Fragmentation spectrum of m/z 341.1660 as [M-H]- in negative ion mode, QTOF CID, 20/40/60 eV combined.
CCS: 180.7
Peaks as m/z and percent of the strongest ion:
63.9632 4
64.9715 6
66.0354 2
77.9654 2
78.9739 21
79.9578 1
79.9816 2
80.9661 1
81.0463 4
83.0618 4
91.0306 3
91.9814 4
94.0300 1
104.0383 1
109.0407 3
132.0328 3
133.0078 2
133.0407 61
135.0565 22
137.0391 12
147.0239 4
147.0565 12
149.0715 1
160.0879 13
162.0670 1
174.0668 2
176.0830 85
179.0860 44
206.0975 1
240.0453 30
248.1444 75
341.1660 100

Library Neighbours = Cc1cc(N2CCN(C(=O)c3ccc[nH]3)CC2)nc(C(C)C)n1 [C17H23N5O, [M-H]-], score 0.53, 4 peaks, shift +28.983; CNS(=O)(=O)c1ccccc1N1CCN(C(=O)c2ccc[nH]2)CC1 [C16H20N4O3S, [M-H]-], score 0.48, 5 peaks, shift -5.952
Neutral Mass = 342.1726
Formula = C15H26N4O3S
Precursor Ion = C15H25N4O3S-
Fragments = 248.1444 C10H22N3O2S-, 240.0453 C9H10N3O3S-, 179.0860 C6H15N2O2S-, 176.0830 C9H10N3O-, 133.0407 C7H5N2O-
Smiles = CCCN(CCC)S(=O)(=O)N1CCN(C(=O)c2ccc[nH]2)CC1
